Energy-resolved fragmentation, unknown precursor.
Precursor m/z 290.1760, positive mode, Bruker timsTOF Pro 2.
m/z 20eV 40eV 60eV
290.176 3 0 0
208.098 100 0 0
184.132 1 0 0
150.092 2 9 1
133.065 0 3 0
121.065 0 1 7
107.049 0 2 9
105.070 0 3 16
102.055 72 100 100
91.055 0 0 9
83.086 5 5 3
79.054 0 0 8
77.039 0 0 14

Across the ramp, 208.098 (C11H14NO3+) is the base peak at the low end and 102.055 (C4H8NO2+) at the high end.
Adduct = [M+H]+
Formula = C17H23NO3
Smiles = O=C(COC1CCCCC1)N1CCOc2ccccc2C1
